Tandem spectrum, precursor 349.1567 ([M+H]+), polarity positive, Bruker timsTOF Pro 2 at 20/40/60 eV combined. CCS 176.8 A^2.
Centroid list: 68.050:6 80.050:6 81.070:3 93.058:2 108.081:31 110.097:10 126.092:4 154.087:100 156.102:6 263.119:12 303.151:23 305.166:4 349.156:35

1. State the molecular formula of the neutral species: C18H21FN2O4
2. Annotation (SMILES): O=C(O)C1CCC(C(=O)N2CCOc3ccc(F)cc3C2)N1C1CC1
